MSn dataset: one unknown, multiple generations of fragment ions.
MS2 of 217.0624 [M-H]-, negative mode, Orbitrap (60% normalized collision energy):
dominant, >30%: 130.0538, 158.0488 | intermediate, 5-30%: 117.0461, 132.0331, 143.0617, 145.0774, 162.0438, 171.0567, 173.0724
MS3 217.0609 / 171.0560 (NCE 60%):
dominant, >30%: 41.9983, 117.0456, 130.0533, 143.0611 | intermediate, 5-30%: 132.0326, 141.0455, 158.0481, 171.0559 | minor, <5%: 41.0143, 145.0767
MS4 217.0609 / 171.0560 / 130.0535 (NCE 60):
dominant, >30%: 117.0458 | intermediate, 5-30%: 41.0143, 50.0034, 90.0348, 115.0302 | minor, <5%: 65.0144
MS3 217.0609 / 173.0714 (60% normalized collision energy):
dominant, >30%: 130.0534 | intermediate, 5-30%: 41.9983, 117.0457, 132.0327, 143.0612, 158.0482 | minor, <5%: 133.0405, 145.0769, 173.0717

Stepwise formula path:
C11H9N2O3-, minus CH2O2 gives C10H7N2O-, minus C2HO gives C8H6N2-
C11H9N2O3-, minus CO2 gives C10H9N2O-
- Which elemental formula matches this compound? C11H10N2O3
- Output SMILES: O=C(O)CCc1nc2ccccc2[nH]c1=O
